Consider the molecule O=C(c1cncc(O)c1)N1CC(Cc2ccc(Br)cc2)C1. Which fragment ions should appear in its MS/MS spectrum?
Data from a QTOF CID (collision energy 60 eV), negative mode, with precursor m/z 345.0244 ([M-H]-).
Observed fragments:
30-100% at m/z 93.0225 [C5H3NO-].
5-30% at m/z 78.0360 [C5H4N-], 78.9219, 94.0303 [C5H4NO-], 119.0252 [C6H3N2O-], 122.0236 [C6H4NO2-], 147.0207 [C7H3N2O2-], 149.0363 [C7H5N2O2-].
CCS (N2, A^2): 184.4
